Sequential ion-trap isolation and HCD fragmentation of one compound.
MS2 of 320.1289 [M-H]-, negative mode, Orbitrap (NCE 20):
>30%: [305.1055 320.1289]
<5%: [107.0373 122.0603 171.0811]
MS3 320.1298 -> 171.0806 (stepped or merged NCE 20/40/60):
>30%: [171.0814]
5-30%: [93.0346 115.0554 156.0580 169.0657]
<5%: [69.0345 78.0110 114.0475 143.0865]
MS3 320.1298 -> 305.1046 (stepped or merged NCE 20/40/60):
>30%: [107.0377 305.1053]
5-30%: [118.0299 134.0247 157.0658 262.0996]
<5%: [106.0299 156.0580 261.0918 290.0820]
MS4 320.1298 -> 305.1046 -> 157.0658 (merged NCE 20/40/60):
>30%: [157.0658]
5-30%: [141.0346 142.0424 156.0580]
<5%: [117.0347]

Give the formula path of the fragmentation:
C20H18NO3- -(C8H7NO2)-> C12H11O-
C20H18NO3- -(CH3)-> C19H15NO3- -(C8H6NO2)-> C11H9O-
{"formula": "C20H19NO3", "smiles": "CCc1oc(-c2ccccc2)cc1C(=O)Nc1ccc(OC)cc1", "name": "2-ethyl-N-(4-methoxyphenyl)-5-phenyl-3-furamide"}
